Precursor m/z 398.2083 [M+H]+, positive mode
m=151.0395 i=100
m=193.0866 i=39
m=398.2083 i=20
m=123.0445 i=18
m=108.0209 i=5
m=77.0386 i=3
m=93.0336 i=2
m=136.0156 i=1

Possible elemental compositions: C22H27N3O4 (+2.2 ppm), C13H32N7O3PS (-3.7 ppm), C12H28F5N7S (-9.3 ppm); 72 CHNOPSFCl formulas within 10 ppm. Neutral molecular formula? C22H27N3O4. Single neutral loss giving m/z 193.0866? C11H15N3O. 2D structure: C1(C(=O)Nc2ccccn2)CCN(C(=O)c2ccc(OC(C)C)c(OC)c2)CC1. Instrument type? Bruker timsTOF Pro 2. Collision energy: 20/40/60 eV combined. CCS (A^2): 198.4.
